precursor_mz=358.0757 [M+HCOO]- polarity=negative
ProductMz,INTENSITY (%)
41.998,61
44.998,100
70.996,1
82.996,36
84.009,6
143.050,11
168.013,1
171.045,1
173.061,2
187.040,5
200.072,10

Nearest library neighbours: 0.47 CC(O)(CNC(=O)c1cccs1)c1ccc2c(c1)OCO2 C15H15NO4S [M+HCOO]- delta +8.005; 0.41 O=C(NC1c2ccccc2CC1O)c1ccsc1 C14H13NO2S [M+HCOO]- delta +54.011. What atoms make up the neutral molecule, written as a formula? C17H15NO3S. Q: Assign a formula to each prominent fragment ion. 143.050 C10H7O-; 82.996 C4H3S-; 41.998 CNO-. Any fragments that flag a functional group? 41.998 = cyanate. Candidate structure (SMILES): O=C(NCC(O)c1ccc(-c2ccco2)cc1)c1cccs1. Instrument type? Orbitrap ID-X. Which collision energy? NCE 60.
